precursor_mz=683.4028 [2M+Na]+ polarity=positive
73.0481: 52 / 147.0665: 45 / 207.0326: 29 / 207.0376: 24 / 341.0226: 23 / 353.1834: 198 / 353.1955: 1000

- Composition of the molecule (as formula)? C18H26N4O2
- What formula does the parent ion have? C36H52N8NaO4+
- Give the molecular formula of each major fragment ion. 353.1955 C18H26N4NaO2+
- Name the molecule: 1-cyclopropyl-4-{2-[(3,5-dimethyl-1H-pyrazol-1-yl)methyl]pyrrolidine-1-carbonyl}pyrrolidin-2-one
- Structural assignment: C1CCN(C(=O)C2CC(=O)N(C3CC3)C2)C1Cn1nc(C)cc1C
- Instrument: Bruker timsTOF Pro 2
- Energy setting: 60 eV
- Collision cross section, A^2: 247.8
